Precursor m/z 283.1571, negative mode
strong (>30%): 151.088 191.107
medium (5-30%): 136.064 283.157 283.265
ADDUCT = [M-H]-
CANDIDATE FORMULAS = C16H20N4O (+2.3 ppm), C14H25N2O2P (-3.5 ppm), C15H24O5 (+7.0 ppm); 16 CHNOPSFCl formulas within 10 ppm
FORMULA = C16H20N4O
PRECURSOR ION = C16H19N4O-
FRAGMENTS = 191.107 C10H13N3O-; 151.088 C8H11N2O-; 136.064 C7H8N2O-
RDBE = 9
SMILES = CC(C)(C)c1nn(Cc2cccnc2)c(O)c1CCC#N
INSTRUMENT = Bruker timsTOF Pro 2
COLLISION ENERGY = stepped 20/40/60 eV
CCS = 172.8
